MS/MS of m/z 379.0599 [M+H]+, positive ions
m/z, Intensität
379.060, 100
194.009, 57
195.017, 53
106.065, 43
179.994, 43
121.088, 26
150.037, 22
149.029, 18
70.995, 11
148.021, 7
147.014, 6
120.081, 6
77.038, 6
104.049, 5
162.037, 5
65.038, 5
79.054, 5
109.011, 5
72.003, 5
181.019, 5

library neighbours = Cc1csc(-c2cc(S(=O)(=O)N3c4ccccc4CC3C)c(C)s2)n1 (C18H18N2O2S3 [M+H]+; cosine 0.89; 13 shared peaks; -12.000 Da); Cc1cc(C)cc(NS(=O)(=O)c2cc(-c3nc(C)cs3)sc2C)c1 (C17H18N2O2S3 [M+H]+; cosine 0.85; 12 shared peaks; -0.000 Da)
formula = C17H18N2O2S3
precursor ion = C17H19N2O2S3+
fragments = 195.017 C9H9NS2+, 194.009 C9H8NS2+, 179.994 C8H6NS2+, 121.088 C8H11N+, 120.081 C8H10N+, 106.065 C7H8N+, 104.049 C7H6N+, 77.038 C6H5+
diagnostic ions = 77.038 = phenyl
smiles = CCc1ccccc1NS(=O)(=O)c1cc(-c2nc(C)cs2)sc1C
name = N-(2-ethylphenyl)-2-methyl-5-(4-methyl-1,3-thiazol-2-yl)thiophene-3-sulfonamide
instrument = Orbitrap ID-X, MSn scans merged into one pseudo-MS2
collision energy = NCE 20/40/45/60 merged
